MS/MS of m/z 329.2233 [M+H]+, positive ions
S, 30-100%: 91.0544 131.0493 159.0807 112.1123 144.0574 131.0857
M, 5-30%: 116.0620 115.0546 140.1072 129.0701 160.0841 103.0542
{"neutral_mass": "328.2151", "formula": "C20H28N2O2", "fragments": "159.0807 C11H11O+; 144.0574 C10H8O+; 131.0493 C9H7O+; 112.1123 C7H14N+; 91.0544 C7H7+", "smiles": "CCc1oc2ccccc2c1CN(C)C(=O)C1(C)CCN(C)CC1", "name": "N-[(2-ethyl-1-benzofuran-3-yl)methyl]-N,1,4-trimethylpiperidine-4-carboxamide", "instrument": "Bruker timsTOF Pro 2", "collision_energy": "60 eV", "ccs": "175.8"}
